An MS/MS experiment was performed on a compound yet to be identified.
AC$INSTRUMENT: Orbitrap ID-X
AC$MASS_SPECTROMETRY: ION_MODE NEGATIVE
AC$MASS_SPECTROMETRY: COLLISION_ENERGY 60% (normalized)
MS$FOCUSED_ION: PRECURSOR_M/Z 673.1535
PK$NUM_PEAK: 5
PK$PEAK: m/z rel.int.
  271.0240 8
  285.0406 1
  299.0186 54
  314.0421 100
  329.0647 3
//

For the [M+Cl]- case the neutral comes to 673.1535 - 34.9694 = 638.1841 Da.
Only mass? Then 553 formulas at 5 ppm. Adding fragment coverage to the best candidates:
C34H27F5N2O5 +0.1 ppm, 100%
C38H22F4N6 -0.2 ppm, 100%
C29H34O16 -0.9 ppm, 100%
Result: C29H34O16 (-0.9 ppm, RDBE 13). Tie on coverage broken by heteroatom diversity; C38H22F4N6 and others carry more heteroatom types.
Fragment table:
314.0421 C16H10O7-, loss of C13H24ClO9
299.0186 C15H7O7-, loss of C14H27ClO9
271.0240 C14H7O6-, loss of C15H27ClO10
The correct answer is Ombuoside, C29H34O16, SMILES COc1cc(O)c2c(=O)c(OC3OC(COC4OC(C)C(O)C(O)C4O)C(O)C(O)C3O)c(-c3ccc(OC)c(O)c3)oc2c1.
Stereochemistry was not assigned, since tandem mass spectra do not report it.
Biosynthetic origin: Shikimates and Phenylpropanoids > Flavonoids > Flavonols
